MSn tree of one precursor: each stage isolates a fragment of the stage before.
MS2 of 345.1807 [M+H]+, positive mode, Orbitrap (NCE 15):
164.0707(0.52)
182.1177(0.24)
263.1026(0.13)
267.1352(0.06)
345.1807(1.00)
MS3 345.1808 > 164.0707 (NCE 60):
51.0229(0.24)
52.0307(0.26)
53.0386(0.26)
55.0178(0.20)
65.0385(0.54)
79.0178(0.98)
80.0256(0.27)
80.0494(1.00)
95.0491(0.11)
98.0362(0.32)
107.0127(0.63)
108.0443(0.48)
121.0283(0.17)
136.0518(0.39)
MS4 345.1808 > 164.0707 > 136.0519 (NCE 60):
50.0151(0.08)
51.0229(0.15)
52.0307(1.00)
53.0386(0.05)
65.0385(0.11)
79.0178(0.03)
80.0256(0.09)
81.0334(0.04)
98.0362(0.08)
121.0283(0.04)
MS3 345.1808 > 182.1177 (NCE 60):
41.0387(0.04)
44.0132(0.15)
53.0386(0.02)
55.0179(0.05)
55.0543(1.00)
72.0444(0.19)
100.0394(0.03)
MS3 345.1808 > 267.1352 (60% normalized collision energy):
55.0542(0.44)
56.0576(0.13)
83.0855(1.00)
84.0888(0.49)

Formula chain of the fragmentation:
C19H25N2O4+ -(C10H15NO2)-> C9H10NO2+ -(CH2N)-> C8H8O2+
C19H25N2O4+ -(C9H9NO2)-> C10H16NO2+
1. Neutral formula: C19H24N2O4
2. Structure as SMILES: CC(NC(=O)C1CC(=O)N(c2ccc3c(c2)OCCO3)C1)C1CCC1
